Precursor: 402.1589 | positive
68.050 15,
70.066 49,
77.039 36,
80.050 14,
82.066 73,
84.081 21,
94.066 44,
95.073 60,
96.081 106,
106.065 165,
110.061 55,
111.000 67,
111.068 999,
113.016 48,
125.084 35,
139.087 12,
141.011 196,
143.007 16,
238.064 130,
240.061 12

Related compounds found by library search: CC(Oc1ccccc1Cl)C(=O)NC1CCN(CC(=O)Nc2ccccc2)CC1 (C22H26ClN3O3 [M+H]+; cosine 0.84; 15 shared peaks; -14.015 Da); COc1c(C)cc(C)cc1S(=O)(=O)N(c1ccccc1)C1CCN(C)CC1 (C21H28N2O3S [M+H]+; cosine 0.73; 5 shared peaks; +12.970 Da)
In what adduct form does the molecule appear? [M+H]+
Elemental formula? C21H24ClN3O3
Any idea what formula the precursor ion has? C21H25ClN3O3+
Please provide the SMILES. O=C(CN1CCC(NC(=O)COc2ccc(Cl)cc2)CC1)Nc1ccccc1
Instrument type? Bruker timsTOF Pro 2
Energy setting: 60 eV
Collision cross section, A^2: 208.0
